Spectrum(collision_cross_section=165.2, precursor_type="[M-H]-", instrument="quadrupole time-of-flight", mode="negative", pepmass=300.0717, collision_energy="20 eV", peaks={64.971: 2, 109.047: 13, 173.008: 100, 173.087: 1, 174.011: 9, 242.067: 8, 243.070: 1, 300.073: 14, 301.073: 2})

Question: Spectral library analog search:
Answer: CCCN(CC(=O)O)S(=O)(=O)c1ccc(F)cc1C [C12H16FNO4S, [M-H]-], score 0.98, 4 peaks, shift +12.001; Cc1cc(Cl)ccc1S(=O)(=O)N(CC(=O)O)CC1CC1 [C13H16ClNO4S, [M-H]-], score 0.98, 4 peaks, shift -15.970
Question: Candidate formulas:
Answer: C11H10F3N5O2 (+1.1 ppm), C13H16FNO4S (+1.9 ppm), C9H15F3N3O3P (-4.4 ppm), C8H17ClFN5O2S (+4.7 ppm), C11H16ClN5OS (+8.5 ppm); 42 CHNOPSFCl formulas within 10 ppm
Question: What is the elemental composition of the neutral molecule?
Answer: C13H16FNO4S
Question: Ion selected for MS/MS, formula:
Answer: C13H15FNO4S-
Question: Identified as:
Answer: 2-[N-(cyclopropylmethyl)-5-fluoro-2-methylbenzenesulfonamido]acetic acid
Question: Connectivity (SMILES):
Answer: Cc1ccc(F)cc1S(=O)(=O)N(CC(=O)O)CC1CC1
